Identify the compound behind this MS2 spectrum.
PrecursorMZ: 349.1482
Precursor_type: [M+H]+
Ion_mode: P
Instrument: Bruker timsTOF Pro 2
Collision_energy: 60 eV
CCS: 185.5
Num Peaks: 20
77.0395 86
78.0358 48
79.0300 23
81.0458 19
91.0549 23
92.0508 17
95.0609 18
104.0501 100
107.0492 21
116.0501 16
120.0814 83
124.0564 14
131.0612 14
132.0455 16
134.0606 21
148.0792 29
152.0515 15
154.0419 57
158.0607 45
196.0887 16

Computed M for [M+H]+: 349.1482 - 1.0073 = 348.1409
71 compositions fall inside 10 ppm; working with C17H18F2N4O2 (+3.3 ppm; RDBE 10).
With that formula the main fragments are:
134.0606 C8H8NO+, loss of C9H11F2N3O
107.0492 C7H7O+, loss of C10H12F2N4O
Substructure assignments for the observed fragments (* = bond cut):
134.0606 *C(=O)Nc1c(*)cccc1C
107.0492 *Oc1cccc(C)c1*
Final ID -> Cc1cccc(OC(F)F)c1NC(=O)c1ccc(N2CCCC2)nn1 | C17H18F2N4O2
